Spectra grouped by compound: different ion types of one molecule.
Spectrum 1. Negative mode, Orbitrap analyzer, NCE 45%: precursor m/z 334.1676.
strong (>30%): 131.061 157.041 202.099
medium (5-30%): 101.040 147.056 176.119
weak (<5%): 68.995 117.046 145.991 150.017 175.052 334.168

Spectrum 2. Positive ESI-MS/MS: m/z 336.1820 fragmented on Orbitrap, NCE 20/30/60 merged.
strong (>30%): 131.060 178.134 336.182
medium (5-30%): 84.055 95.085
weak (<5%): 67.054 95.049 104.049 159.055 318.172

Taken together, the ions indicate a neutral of 335.1749 from 334.1676 as [M-H]-, 335.1747 from 336.1820 as [M+H]+.
Question: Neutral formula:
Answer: C19H21N5O
Question: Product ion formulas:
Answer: from the [M-H]- precursor, 202.099 C11H12N3O-, 176.119 C10H14N3-, 157.041 C9H5N2O-, 131.061 C8H7N2-
Question: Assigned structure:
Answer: O=C(Cc1[nH]nc2ccccc12)Nc1cc(C2CC3CCC2C3)[nH]n1
